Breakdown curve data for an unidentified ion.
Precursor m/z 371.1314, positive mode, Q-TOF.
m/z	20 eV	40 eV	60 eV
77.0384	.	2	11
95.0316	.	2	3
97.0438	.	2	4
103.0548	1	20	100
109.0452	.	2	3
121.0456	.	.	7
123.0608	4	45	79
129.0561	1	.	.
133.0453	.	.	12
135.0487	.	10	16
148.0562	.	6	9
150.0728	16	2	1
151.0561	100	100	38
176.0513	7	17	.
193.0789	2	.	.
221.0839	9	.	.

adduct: [M+H]+
fragments: 133.0453 C9H6F+; 123.0608 C8H8F+; 77.0384 C6H5+
formula: C19H16F2N4O2
smiles: Cc1cc(F)ccc1-n1cc(C(=O)NC2CCOc3ccc(F)cc32)nn1
